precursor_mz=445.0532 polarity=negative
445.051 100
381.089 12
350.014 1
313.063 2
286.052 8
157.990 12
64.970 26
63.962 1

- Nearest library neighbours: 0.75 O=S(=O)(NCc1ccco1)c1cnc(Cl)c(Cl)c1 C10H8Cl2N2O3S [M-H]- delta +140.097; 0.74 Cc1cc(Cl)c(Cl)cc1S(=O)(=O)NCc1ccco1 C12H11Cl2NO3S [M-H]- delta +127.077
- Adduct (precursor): [M-H]-
- exact_mass_neutral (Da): 446.0606
- Elemental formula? C20H18N2O6S2
- Proposed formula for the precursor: C20H17N2O6S2-
- Which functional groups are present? sulfonamide; benzene ring; furan
- Predicted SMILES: S(=O)(=O)(NCc1ccco1)c1cccc2c(S(=O)(=O)NCc3ccco3)cccc12
- Instrument: Orbitrap ID-X
- Collision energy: NCE 20
